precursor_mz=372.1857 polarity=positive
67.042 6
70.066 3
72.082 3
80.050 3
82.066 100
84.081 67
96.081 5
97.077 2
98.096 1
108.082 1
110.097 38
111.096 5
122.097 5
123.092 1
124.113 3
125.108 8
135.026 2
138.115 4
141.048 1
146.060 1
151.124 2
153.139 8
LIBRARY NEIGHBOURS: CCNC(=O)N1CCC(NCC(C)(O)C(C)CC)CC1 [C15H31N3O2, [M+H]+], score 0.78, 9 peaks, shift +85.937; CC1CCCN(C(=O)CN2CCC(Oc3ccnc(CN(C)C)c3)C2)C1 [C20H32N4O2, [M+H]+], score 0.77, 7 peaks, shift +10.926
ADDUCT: [M+H]+
CANDIDATE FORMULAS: C19H25N5OS (+1.2 ppm), C18H27ClFN3O2 (+2.3 ppm), C10H26ClN9O4 (-3.2 ppm), C16H31F2NO2S2 (+5.4 ppm), C8H22F5N9O2 (-8.7 ppm); 55 CHNOPSFCl formulas within 10 ppm
FORMULA: C19H25N5OS
NAME: 5-({[1,3'-bipyrrolidin]-1'-yl}methyl)-N-(4-methylphenyl)-1,3,4-thiadiazole-2-carboxamide
SMILES: C1CCCN1C1CCN(Cc2nnc(C(=O)Nc3ccc(C)cc3)s2)C1
INSTRUMENT: Bruker timsTOF Pro 2
COLLISION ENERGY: 60 eV
CCS: 195.8
